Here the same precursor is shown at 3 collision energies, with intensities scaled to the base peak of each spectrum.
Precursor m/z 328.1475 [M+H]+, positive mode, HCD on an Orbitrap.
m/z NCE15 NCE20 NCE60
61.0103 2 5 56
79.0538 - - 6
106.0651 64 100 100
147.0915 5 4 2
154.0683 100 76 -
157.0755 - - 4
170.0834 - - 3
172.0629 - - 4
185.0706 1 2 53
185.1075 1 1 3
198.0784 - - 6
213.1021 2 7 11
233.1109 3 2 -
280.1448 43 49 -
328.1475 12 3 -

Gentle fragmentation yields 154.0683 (C8H12NS+) as the main ion, while stronger fragmentation makes 106.0651 (C7H8N+) the main ion.
{"fragments": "280.1448 C17H18N3O+; 213.1021 C13H13N2O+; 185.0706 C11H9N2O+; 154.0683 C8H12NS+; 106.0651 C7H8N+; 61.0103 C2H5S+", "formula": "C18H21N3OS", "smiles": "CSCCC(C(=O)Nc1ccc2c(ccn2C)c1)n1cccc1"}
